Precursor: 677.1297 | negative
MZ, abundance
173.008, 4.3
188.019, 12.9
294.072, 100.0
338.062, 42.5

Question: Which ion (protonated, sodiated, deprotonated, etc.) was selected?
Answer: [2M-H]-
Question: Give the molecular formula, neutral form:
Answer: C14H14FN3O4S
Question: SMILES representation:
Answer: Cc1ccc(S(=O)(=O)N2CC(c3cc(C(=O)O)[nH]n3)C2)cc1F
Question: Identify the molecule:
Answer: 3-[1-(3-fluoro-4-methylbenzenesulfonyl)azetidin-3-yl]-1H-pyrazole-5-carboxylic acid
Question: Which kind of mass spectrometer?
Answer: Bruker timsTOF Pro 2
Question: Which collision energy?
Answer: 40 eV
Question: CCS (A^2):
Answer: 243.3
